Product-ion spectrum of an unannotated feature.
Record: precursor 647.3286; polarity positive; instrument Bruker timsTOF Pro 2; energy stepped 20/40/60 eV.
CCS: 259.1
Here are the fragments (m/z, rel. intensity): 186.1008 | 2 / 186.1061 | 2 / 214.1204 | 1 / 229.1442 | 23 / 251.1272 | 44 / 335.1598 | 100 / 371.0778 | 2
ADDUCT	[2M+Na]+
FORMULA	C16H20N6O
GROUPS	tertiary amine; nitrile; pyridine; piperazine
SMILES	Cc1cc(C)c(C#N)c(N2CCN(C)C(c3nc(C)no3)C2)n1
